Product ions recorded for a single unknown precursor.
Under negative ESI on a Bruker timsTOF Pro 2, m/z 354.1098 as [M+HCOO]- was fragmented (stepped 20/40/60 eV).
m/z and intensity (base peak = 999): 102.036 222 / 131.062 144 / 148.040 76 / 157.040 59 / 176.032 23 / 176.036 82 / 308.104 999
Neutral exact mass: 309.1113. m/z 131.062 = C8H7N2-. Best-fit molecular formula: C17H15N3O3. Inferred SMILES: N#Cc1cccc(CNC(=O)NCc2ccc3c(c2)OCO3)c1.
